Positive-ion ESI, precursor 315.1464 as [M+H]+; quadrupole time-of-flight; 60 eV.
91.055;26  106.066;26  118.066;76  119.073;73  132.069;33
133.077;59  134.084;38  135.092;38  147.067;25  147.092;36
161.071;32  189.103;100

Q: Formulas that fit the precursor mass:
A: C16H18N4O3 (+3.9 ppm), C12H23FO8 (+4.5 ppm), C13H22ClF3N2O (+5.9 ppm), C13H22N4O3S (-6.8 ppm), C13H24F2O4S (+8.9 ppm); 40 CHNOPSFCl formulas within 10 ppm
Q: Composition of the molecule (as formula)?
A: C16H18N4O3
Q: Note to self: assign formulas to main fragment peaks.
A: 189.103 C11H13N2O+; 119.073 C8H9N+; 118.066 C8H8N+
Q: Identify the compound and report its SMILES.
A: Cc1cc(NC(=O)C(C)Nc2ccc3c(c2)NC(=O)CC3)no1
